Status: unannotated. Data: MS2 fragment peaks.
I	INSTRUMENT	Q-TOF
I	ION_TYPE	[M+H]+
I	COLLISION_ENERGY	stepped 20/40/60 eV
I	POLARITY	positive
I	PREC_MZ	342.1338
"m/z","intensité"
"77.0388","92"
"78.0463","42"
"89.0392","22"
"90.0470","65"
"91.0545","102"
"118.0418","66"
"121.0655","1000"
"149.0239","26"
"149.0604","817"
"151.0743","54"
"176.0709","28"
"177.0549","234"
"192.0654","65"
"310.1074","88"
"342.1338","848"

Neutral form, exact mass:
341.1263
Molecular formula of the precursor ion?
C19H20NO5+
For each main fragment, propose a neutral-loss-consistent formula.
177.0549 C10H9O3+; 149.0604 C9H9O2+; 121.0655 C8H9O+
Peak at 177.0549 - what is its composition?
C10H9O3+
Neutral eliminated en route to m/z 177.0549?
C9H11NO2
Which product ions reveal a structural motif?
91.0545 = benzyl/tropylium, 77.0388 = phenyl
Identify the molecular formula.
C19H19NO5
In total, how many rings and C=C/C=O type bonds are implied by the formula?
11
Which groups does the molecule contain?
ester, amide, methoxy, benzene ring
Candidate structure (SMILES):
COC(=O)c1ccc(CNC(=O)c2ccc3c(c2)OCCCO3)cc1
